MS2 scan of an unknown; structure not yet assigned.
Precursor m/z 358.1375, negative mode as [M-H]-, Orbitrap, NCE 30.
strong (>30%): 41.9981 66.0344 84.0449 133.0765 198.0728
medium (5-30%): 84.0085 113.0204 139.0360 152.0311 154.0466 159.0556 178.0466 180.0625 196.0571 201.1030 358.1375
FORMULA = C19H19F2N3O2
GROUPS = alcohol; urea; benzene ring; pyridine; pyrrolidine; aryl fluoride
SMILES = O=C(Nc1ccc2c(n1)CCC2)N1CC(O)CC1c1ccc(F)c(F)c1
